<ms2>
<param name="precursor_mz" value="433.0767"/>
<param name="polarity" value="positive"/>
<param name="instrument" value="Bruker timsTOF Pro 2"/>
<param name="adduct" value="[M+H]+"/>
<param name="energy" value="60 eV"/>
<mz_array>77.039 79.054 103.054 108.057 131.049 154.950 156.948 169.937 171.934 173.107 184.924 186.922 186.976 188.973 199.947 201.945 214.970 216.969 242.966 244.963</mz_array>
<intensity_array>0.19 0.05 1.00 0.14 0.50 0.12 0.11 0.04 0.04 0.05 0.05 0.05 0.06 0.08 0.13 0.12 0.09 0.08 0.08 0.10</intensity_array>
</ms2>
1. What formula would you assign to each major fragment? 131.049 C9H7O+; 103.054 C8H7+; 77.039 C6H5+
2. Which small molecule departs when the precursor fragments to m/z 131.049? C11H15BrN2O3
3. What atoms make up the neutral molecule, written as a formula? C20H21BrN2O4
4. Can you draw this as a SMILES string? c1(C2CC(=O)NCCN2C(=O)c2cc(OC)c(Br)c(OC)c2)ccccc1
5. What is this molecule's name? 1-(4-bromo-3,5-dimethoxybenzoyl)-7-phenyl-1,4-diazepan-5-one
